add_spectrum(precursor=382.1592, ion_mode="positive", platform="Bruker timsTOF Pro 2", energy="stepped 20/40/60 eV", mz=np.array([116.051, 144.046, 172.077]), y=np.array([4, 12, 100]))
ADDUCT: [M+H]+
FORMULA: C21H23N3O2S
FRAGMENTS: 172.077 C11H10NO+; 144.046 C9H6NO+; 116.051 C8H6N+
SMILES: CCn1cc(C(=O)N2CCC(NC(=O)c3ccsc3)CC2)c2ccccc21
